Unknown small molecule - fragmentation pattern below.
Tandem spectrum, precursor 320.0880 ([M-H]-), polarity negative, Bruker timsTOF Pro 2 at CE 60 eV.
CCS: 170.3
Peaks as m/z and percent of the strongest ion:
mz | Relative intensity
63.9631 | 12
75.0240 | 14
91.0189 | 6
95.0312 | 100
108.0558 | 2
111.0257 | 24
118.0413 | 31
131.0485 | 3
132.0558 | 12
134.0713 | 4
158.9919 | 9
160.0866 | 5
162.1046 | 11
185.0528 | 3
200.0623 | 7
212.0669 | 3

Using [M-H]-, the arithmetic 320.0880 + 1.0073 gives 321.0953 Da for M.
Accurate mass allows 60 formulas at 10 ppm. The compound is C15H16FN3O2S (+1.7 ppm, 9 rings plus double bonds).
Observed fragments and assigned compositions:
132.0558 C7H6N3-, loss of C8H9FO2S
118.0413 C6H4N3-, loss of C9H11FO2S
95.0312 C6H4F-, loss of C9H11N3O2S
75.0240 C6H3-, loss of C9H12FN3O2S
63.9631 O2S-, loss of C15H15FN3
Substructure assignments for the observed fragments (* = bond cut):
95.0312 *c1cccc(F)c1
75.0240 *c1cccc(*)c1
Spectrum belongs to 3-fluoro-N-[2-(pyrrolidin-1-yl)pyridin-3-yl]benzene-1-sulfonamide (C15H16FN3O2S); structure given as O=S(=O)(Nc1cccnc1N1CCCC1)c1cccc(F)c1.
